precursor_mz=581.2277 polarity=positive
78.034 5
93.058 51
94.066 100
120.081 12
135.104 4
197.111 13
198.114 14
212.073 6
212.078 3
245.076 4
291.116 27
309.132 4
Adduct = [2M+H]+
Neutral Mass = 290.1089
Formula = C15H18N2O2S
Smiles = CCS(=O)(=O)c1ccc(N(C)Cc2cccnc2)cc1
Name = 4-(ethanesulfonyl)-N-methyl-N-[(pyridin-3-yl)methyl]aniline
Instrument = Bruker timsTOF Pro 2
Collision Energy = 60 eV
Ccs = 223.0
